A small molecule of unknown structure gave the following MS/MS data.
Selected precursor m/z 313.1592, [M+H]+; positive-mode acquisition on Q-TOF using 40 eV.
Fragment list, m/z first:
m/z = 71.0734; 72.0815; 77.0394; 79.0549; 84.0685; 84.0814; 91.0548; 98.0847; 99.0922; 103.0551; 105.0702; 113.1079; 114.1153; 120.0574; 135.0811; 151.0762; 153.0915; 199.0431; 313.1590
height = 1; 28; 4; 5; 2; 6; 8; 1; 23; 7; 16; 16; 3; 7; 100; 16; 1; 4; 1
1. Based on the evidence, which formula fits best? C15H24N2O3S
2. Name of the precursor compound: 1-ethyl-4-(4-methoxy-2,5-dimethylbenzenesulfonyl)piperazine
3. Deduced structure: Cc1cc(OC)c(C)cc1S(=O)(=O)N1CCN(CC)CC1
